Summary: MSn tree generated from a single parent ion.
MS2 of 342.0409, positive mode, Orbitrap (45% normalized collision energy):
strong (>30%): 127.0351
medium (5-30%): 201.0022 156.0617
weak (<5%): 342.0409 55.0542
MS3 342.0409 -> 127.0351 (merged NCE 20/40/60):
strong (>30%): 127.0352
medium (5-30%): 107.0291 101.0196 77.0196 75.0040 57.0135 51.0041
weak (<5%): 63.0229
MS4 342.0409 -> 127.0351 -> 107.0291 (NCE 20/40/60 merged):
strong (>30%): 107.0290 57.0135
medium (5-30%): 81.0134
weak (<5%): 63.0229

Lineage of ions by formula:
C14H15BrF2N3+ -(C7H10BrN3)-> C7H5F2+ -(FH)-> C7H4F+
1. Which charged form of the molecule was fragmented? [M+H]+
2. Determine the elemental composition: C14H14BrF2N3
3. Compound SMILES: Fc1ccc(CN2CC(Cn3cc(Br)cn3)C2)cc1F
